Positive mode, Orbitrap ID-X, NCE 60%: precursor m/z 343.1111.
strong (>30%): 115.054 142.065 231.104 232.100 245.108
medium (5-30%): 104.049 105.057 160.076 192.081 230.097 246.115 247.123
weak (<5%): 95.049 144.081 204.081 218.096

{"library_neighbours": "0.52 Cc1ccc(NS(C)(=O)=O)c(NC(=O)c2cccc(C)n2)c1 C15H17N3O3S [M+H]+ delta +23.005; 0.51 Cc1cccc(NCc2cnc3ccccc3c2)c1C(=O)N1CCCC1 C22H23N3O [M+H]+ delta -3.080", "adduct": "[M+H]+", "candidate_formulas": "C18H18N2O3S (0.0 ppm), C15H19FN2O4S (-3.3 ppm), C15H16F6O2 (-4.8 ppm); 45 CHNOPSFCl formulas within 5 ppm", "formula": "C18H18N2O3S", "fragments": "144.081 C10H10N+; 142.065 C10H8N+; 105.057 C7H7N+; 104.049 C7H6N+", "groups": "methoxy; aniline nitrogen; sulfonamide; benzene ring; pyridine", "smiles": "COCc1ccccc1NS(=O)(=O)c1cccc2cc(C)cnc12"}
